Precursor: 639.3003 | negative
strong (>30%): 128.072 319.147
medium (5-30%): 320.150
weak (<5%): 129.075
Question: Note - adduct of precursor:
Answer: [2M-H]-
Question: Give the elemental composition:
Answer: C17H21FN2O3
Question: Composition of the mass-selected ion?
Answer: C34H41F2N4O6-
Question: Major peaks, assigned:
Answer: 128.072 C6H10NO2-
Question: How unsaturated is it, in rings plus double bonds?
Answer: 8
Question: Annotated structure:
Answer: O=C(O)C1CCCN(C(=O)NC2CC(c3cccc(F)c3)C2)C1
Question: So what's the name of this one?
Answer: (3S)-1-{[(1r,3r)-3-(3-fluorophenyl)cyclobutyl]carbamoyl}piperidine-3-carboxylic acid
Question: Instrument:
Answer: Bruker timsTOF Pro 2
Question: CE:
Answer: stepped 20/40/60 eV
Question: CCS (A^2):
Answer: 255.4
